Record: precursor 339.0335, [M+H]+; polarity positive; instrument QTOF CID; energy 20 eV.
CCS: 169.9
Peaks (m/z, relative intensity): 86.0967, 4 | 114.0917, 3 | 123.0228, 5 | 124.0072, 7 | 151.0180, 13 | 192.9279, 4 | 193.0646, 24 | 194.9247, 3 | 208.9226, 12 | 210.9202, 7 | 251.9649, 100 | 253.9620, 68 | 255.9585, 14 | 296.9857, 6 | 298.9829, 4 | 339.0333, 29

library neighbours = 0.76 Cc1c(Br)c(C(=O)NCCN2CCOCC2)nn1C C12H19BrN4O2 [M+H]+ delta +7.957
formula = C12H16Cl2N2O3S
fragments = 251.9649 C8H8Cl2NO2S+; 208.9226 C6H3Cl2O2S+; 193.0646 C6H13N2O3S+
smiles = CC(C)NC(=O)C(C)NS(=O)(=O)c1c(Cl)cccc1Cl
name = 2-(2,6-dichlorobenzenesulfonamido)-N-(propan-2-yl)propanamide
